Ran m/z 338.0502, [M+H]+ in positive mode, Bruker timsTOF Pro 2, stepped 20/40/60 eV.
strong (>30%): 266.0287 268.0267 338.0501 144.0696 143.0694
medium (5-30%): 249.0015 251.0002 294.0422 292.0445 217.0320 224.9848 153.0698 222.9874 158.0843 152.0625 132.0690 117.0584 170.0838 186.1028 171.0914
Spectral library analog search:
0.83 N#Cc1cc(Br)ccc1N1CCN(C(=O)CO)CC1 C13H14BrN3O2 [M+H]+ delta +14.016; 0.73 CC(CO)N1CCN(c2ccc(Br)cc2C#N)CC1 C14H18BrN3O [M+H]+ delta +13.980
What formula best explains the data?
C14H16BrN3O2
Can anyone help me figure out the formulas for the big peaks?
292.0445 C13H15BrN3+; 266.0287 C11H13BrN3+; 249.0015 C11H10BrN2+; 222.9874 C9H8BrN2+; 170.0838 C11H10N2+; 158.0843 C10H10N2+; 144.0696 C9H8N2+; 132.0690 C8H8N2+
SMILES:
CC(O)C(=O)N1CCN(c2ccc(Br)cc2C#N)CC1
